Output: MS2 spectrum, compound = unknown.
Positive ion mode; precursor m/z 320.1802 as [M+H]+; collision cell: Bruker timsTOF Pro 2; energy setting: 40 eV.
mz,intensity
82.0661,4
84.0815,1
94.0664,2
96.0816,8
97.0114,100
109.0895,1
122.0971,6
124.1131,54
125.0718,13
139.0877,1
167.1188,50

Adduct [M+H]+ -> M = 320.1802 - 1.0073 = 319.1729 Da
Taking C17H25N3OS from the 23 candidates at 10 ppm (+3.4 ppm error, RDBE 7).
Peak-by-peak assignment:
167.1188 C9H15N2O+, loss of C8H11NS
125.0718 C6H9N2O+, loss of C11H17NS
124.1131 C8H14N+, loss of C9H12N2OS
97.0114 C5H5S+, loss of C12H21N3O
96.0816 C6H10N+, loss of C11H16N2OS
Putative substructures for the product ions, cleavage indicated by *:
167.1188 *C(=O)NC1CCN(CC=C)CC1
125.0718 *C(=O)NC1CCN(*)CC1
124.1131 *C1CCN(CC=C)CC1
97.0114 *Cc1cccs1
The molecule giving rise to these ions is C=CCN1CCC(NC(=O)N(Cc2cccs2)C2CC2)CC1 (C17H25N3OS).
